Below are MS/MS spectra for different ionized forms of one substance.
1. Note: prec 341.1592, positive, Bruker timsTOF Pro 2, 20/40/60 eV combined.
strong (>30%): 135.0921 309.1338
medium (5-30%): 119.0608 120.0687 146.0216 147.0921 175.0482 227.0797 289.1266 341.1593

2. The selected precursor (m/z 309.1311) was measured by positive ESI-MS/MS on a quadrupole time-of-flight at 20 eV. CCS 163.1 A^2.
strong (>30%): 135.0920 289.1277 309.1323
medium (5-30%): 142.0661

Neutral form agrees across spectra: 340.1519 from 341.1592 as [M+H]+; 340.1500 from 309.1311 as [M+H-CH3OH]+.
Which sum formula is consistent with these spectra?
C16H19F3N4O
Major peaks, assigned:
from the [M+H-CH3OH]+ precursor, 289.1277 C15H15F2N4+, 135.0920 C8H11N2+
Assigned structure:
COC1(c2nccn2C)CCN(c2ccc(C(F)(F)F)cn2)CC1
